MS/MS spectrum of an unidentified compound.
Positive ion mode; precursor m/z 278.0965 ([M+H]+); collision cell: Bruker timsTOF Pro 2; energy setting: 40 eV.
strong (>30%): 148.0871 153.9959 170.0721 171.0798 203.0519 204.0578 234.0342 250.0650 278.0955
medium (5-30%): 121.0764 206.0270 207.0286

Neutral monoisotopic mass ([M+H]+): 278.0965 - 1.0073 = 277.0892 Da
How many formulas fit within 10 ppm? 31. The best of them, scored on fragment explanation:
C13H15N3O2S +2.6 ppm, 95%
C11H20NO3PS -3.3 ppm, 78%
C8H15F4N3OS +7.3 ppm, 78%
C14H16NO3P +8.8 ppm, 85%
Result: C13H15N3O2S explains the most MS/MS signal at +2.6 ppm, RDBE 8.
Top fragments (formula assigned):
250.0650 C11H12N3O2S+, loss of ethylene (C2H4)
234.0342 C10H8N3O2S+, loss of C3H8
204.0578 C10H10N3S+, loss of C3H6O2 (methyl acetate or propionic acid)
153.9959 C6H4NO2S+, loss of C7H12N2
121.0764 C7H9N2+, loss of C6H7NO2S
Likely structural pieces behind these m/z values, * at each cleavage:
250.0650 *n1nc(C)c(C=Cc2ncc(C(=O)O)s2)c1C
204.0578 *c1cnc(C=Cc2c(C)nn(*)c2C)s1
153.9959 *C=Cc1ncc(C(=O)O)s1
121.0764 *c1c(C)nn(CC)c1C
In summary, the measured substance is CCn1nc(C)c(C=Cc2ncc(C(=O)O)s2)c1C, of composition C13H15N3O2S.
